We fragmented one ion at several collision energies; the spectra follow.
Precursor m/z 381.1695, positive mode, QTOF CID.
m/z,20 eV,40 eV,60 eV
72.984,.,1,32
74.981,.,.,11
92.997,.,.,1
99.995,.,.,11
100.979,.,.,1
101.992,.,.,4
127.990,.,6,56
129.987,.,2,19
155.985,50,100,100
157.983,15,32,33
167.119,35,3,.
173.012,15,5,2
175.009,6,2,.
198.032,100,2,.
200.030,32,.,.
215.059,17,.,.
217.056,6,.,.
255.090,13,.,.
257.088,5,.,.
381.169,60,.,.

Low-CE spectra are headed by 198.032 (C9H9ClNO2+); high-CE spectra are headed by 155.985 (C6H3ClNO2+).
adduct: [M+H]+
fragments: 255.090 C12H16ClN2O2+; 215.059 C9H12ClN2O2+; 198.032 C9H9ClNO2+; 173.012 C6H6ClN2O2+; 167.119 C9H15N2O+; 155.985 C6H3ClNO2+; 127.990 C5H3ClNO+; 99.995 C4H3ClN+
formula: C18H25ClN4O3
smiles: c1nc(OC(C)C)c(Cl)cc1C(=O)NC(C)(C)c1noc(C(C)(C)C)n1
